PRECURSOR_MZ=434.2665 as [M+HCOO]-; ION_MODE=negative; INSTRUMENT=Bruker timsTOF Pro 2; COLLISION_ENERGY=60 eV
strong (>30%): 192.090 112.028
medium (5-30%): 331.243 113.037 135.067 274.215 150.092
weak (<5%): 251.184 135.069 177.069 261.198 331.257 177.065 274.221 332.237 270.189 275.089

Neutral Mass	389.2678
Formula	C22H35N3O3
Rdbe	7
Groups	amide, pyridine
Smiles	CCc1cc(C(=O)N(CC(=O)NC)CC2CCC(C(C)C)CC2)cn(C)c1=O
